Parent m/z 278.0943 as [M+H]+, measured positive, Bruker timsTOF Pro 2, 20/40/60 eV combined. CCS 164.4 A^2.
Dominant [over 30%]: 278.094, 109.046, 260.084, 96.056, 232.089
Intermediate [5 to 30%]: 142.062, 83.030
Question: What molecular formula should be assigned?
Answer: C13H12FN3O3
Question: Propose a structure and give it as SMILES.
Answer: O=C(O)Cn1ccc(NC(=O)Cc2cccc(F)c2)n1
